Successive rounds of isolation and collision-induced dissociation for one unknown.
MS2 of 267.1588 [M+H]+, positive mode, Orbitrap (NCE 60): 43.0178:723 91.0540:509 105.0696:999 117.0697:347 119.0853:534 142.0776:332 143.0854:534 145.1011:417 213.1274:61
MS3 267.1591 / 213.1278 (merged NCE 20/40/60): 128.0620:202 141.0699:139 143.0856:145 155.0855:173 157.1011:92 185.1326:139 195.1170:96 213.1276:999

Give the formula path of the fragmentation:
C15H23O4+, minus H6O3 gives C15H17O+
{"formula": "C15H22O4", "smiles": "CC1=C2CC3C(CCC3(C)O)C(C)(O)CC2OC1=O", "name": "Zedoalactone c"}
